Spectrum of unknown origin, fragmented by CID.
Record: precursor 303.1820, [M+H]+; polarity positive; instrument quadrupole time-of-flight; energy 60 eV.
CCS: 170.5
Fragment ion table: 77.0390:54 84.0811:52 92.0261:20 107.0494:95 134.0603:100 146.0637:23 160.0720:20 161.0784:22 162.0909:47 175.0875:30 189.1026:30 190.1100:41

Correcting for [M+H]+, the parent compound comes out at 303.1820 - 1.0073 = 302.1747 Da.
16 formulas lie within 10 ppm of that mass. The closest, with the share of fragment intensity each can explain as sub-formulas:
C16H22N4O2 +1.5 ppm, 88%
C13H23FN4O3 -2.3 ppm, 51%
C11H23ClN8 +4.3 ppm, 79%
C9H19FN10O +6.6 ppm, 88%
Tie-break: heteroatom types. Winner C16H22N4O2 (+1.5 ppm, RDBE 8); runner-up C9H19FN10O needs more element kinds.
What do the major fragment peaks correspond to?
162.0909 C10H12NO+, loss of C6H11N3O
134.0603 C8H8NO+, loss of C8H15N3O
107.0494 C7H7O+, loss of C9H16N4O
84.0811 C5H10N+, loss of C11H13N3O2
77.0390 C6H5+, loss of C10H18N4O2; phenyl
Which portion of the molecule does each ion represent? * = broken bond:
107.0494 *c1cccc(OC)c1
77.0390 *c1cccc(*)c1
We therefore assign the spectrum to COc1cccc(N2CCN(C(C)c3nnc(C)o3)CC2)c1, a compound of formula C16H22N4O2.
